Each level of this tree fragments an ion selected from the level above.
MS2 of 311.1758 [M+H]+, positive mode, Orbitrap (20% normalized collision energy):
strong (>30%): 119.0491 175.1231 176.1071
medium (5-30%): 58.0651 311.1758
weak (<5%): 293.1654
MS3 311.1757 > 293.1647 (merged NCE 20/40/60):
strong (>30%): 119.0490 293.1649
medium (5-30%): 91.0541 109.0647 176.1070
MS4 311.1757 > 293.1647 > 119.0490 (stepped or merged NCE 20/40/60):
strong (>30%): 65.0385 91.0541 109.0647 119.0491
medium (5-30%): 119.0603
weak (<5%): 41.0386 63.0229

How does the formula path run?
C19H23N2O2+ -(H2O)-> C19H21N2O+ -(C11H14N2)-> C8H7O+
- Molecular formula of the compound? C19H22N2O2
- What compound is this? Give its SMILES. Cc1cccc(C(=O)NCC(C)NC(=O)c2cccc(C)c2)c1
